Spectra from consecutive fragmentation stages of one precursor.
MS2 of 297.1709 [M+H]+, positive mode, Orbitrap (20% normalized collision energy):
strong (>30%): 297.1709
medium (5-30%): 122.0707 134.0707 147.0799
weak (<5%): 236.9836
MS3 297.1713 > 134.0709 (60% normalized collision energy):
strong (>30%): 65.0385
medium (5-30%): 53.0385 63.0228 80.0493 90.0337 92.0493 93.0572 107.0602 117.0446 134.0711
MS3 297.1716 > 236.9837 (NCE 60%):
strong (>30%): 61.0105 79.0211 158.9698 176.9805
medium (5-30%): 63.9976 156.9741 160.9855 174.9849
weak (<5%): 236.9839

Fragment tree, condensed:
C17H21N4O+ -(C10H13NO)-> C7H8N3+
- Composition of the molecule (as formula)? C17H20N4O
- 2D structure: CC(C)c1ccc(C(=O)N2CCc3nc(N)ncc3C2)cc1
